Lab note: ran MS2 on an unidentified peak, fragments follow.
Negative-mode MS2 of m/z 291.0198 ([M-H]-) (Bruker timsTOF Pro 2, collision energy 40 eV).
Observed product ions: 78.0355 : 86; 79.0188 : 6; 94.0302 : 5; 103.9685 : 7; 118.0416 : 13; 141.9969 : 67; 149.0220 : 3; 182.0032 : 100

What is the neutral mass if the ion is [M-H]-? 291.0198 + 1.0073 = 292.0271 Da.
68 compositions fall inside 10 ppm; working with C11H8N4O4S (+1.5 ppm; RDBE 10).
Explained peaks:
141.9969 C5H4NO2S-, loss of C6H3N3O2
78.0355 C5H4N-, loss of C6H3N3O4S
Assign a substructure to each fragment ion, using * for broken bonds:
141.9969 *S(=O)(=O)c1cccnc1
78.0355 *c1cccnc1
The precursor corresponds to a C11H8N4O4S species with structure O=S(=O)(Nc1nnc(-c2ccco2)o1)c1cccnc1.
